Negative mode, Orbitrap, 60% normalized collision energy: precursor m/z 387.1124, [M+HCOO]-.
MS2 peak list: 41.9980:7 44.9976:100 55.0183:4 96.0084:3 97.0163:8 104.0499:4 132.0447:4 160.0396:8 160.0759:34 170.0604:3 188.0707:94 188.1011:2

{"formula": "C19H19ClN2O2", "smiles": "Cc1c(Cl)cccc1N1CC(C(=O)NCc2ccccc2)CC1=O", "name": "N-benzyl-1-(3-chloro-2-methylphenyl)-5-oxopyrrolidine-3-carboxamide"}
